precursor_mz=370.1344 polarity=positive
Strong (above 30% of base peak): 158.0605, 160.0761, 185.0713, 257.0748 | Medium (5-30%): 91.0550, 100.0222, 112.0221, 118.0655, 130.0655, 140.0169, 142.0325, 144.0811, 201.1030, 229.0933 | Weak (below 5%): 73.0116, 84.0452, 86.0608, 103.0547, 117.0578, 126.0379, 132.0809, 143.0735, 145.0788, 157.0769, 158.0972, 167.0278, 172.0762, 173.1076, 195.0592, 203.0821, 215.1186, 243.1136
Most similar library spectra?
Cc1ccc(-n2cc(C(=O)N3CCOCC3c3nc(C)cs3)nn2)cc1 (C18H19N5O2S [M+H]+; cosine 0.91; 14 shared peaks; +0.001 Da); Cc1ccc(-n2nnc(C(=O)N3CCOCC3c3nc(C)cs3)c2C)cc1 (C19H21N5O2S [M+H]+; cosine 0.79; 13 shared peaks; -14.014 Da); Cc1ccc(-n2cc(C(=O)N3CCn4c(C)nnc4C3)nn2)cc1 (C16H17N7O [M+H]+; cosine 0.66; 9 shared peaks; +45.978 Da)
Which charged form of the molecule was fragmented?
[M+H]+
State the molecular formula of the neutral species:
C18H19N5O2S
Major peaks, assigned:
142.0325 C6H8NOS+; 140.0169 C6H6NOS+; 100.0222 C4H6NS+
DBE:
12
Predicted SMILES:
Cc1cccc(-n2cc(C(=O)N3CCOCC3c3nc(C)cs3)nn2)c1
MS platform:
Bruker timsTOF Pro 2
Which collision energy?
40 eV
